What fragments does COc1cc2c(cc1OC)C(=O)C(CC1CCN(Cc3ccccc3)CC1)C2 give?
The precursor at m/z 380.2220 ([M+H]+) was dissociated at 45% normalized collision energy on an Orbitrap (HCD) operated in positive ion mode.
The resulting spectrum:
91.0537	100	C7H7+
151.0749	5	C9H11O2+
172.1118	3	C12H14N+
243.1378	8	C16H19O2+
288.1596	2	C17H22NO3+
